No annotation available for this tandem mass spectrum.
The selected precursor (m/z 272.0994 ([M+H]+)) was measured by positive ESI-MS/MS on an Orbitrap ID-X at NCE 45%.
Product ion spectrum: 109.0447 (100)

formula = C15H11F2N3
smiles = Fc1ccc(CNc2ncnc3ccc(F)cc23)cc1
name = Spautin-1
